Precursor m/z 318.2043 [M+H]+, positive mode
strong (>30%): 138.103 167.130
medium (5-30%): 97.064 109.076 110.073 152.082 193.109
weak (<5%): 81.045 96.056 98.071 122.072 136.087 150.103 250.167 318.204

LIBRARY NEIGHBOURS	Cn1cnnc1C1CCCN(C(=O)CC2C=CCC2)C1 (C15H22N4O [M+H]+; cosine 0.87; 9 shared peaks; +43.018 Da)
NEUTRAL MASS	317.1964
FORMULA	C15H23N7O
GROUPS	urea, piperidine, pyrazole
SMILES	Cn1cnnc1C1CCCN(C(=O)NCCCn2cccn2)C1
INSTRUMENT	Bruker timsTOF Pro 2
COLLISION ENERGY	20/40/60 eV combined
CCS	171.5
